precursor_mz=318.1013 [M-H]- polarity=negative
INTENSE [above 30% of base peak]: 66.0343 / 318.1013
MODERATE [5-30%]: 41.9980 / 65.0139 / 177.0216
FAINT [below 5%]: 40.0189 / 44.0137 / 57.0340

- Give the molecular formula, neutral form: C16H18ClN3O2
- What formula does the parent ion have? C16H17ClN3O2-
- Note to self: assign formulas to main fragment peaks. 66.0343 C4H4N-; 65.0139 C3HN2-; 44.0137 CH2NO-; 41.9980 CNO-
- Are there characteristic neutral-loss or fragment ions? 41.9980 = cyanate
- Anyone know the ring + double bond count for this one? 9
- What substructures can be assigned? amide; benzene ring; pyrazole; aryl chloride
- In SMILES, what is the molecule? CC1COCCN(C(=O)c2cc(-c3ccccc3Cl)n[nH]2)C1
- Instrument: Orbitrap ID-X
- Collision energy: NCE 20/45/60 merged
